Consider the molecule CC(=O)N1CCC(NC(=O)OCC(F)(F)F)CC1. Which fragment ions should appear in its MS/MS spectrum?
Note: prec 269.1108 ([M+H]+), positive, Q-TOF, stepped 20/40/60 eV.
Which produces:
84.0811 / 55 (C5H10N+)
126.0918 / 32 (C7H12NO+)
127.0879 / 13 (C6H11N2O+)
169.0975 / 22 (C8H13N2O2+)
227.1009 / 89 (C8H14F3N2O2+)
269.1117 / 100 (C10H16F3N2O3+)
